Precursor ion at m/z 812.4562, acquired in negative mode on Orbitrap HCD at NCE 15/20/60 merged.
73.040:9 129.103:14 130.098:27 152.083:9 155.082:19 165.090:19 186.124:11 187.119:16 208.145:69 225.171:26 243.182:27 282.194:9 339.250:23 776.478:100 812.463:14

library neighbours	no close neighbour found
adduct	[M+Cl]-
formula	C36H63N11O8
precursor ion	C36H63ClN11O8-
neutral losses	ClH (hydrogen chloride) to 776.478
groups	amide, primary amine, guanidine, furan
smiles	CCC(C)C(NC(=O)C(CC(C)C)NC(=O)c1ccco1)C(=O)NCC(=O)NC(CCCN=C(N)N)C(=O)NC(CC(C)C)C(=O)NC(CCCN)C(N)=O
name	2-furoyl-LIGRLO-amide
